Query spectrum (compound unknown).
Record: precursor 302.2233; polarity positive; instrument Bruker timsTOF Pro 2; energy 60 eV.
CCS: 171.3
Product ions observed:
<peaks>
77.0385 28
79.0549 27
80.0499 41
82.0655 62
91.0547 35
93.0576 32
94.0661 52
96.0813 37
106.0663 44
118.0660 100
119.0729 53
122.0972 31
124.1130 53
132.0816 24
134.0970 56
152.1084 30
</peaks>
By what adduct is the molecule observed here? [M+H]+
Which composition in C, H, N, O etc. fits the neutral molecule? C18H27N3O
2D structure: CC(CNc1ccccc1)NC(=O)C1CCN(C2CC2)CC1
